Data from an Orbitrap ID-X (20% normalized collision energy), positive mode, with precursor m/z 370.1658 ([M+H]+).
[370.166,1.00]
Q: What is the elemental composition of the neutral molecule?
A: C22H19N5O
Q: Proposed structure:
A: O=C(c1cnc2ccccc2n1)N1CCC(c2ccc3cccnc3n2)CC1
